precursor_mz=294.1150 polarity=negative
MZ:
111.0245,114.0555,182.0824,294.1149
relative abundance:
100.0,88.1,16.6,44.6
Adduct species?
[M-H]-
Theoretical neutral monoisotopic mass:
295.1220
What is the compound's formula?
C15H18FNO4
Exercise: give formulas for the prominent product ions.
182.0824 C9H12NO3-, 114.0555 C5H8NO2-
Structure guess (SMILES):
c1(F)ccccc1OCCCC(=O)N1CCCC1C(=O)O
MS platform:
Bruker timsTOF Pro 2
Which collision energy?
20 eV
CCS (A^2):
169.5
